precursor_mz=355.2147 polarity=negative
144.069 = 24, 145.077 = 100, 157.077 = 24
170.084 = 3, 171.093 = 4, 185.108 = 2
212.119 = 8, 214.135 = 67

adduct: [M-H]-
formula: C20H28N4O2
fragments: 214.135 C13H16N3-; 145.077 C9H9N2-; 144.069 C9H8N2-
smiles: CCNC(=O)CCCC(=O)N1CCCC(c2nc3ccc(C)cc3[nH]2)C1
instrument: Bruker timsTOF Pro 2
collision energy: 60 eV
ccs: 188.5
